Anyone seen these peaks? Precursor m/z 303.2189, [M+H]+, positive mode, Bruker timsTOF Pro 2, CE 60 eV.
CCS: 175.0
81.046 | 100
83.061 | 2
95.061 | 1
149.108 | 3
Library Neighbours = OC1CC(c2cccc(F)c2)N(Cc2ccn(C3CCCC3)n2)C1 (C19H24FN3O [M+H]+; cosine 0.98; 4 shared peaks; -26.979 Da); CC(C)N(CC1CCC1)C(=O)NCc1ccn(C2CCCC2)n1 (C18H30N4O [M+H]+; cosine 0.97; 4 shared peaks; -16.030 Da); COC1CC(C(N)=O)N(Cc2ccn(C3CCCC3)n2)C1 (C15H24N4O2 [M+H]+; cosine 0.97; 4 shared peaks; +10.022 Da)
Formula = C17H26N4O
Smiles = O=C1CN(Cc2ccn(C3CCCC3)n2)C2CCCCC2N1
